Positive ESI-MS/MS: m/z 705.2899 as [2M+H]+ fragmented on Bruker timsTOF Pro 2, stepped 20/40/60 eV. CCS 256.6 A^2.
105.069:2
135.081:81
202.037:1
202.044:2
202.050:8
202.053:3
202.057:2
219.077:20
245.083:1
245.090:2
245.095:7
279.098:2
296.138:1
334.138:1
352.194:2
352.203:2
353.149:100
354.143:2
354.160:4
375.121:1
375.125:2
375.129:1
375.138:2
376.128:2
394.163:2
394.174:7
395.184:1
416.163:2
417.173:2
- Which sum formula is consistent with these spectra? C20H20N2O4
- Label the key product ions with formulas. 353.149 C20H21N2O4+, 219.077 C11H11N2O3+, 202.050 C11H8NO3+, 135.081 C9H11O+
- Count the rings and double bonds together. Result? 12
- Top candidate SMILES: COc1ccccc1C(C)NC(=O)c1cccc(N2C(=O)CCC2=O)c1
